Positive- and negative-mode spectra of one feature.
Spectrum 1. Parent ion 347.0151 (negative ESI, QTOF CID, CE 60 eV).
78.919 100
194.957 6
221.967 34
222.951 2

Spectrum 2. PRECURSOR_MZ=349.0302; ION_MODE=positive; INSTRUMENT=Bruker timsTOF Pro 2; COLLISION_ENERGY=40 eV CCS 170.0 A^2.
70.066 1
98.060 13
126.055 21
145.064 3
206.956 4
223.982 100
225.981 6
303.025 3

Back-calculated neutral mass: 348.0224 from 347.0151 as [M-H]-, 348.0229 from 349.0302 as [M+H]+.
1. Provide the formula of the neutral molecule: C14H13BrN4O2
2. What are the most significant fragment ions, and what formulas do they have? from the [M-H]- precursor, 221.967 C8H5BrN3-; 78.919 Br-
3. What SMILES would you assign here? O=C1CC(C(=O)Nc2ccc3cc(Br)cnc3n2)CCN1
